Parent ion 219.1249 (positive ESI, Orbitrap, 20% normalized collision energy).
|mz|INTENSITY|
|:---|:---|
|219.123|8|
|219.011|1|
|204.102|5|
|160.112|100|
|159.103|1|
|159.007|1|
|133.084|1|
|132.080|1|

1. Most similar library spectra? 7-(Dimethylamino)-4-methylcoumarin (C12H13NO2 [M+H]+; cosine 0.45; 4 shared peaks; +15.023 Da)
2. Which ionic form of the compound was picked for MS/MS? [M]+
3. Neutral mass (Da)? 219.1259
4. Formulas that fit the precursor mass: C8H18ClN5 (+1.7 ppm), C13H17NO2 (-2.2 ppm), C6H14FN7O (+4.8 ppm)
5. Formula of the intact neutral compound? C13H17NO2
6. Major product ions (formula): 204.102 C12H14NO2+, 160.112 C11H14N+
7. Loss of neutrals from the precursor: CH3 (a methyl radical) to 204.102
8. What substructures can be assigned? carboxylic acid, aniline nitrogen, benzene ring
9. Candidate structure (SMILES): CC(CC(=O)O)N1CCCc2ccccc21
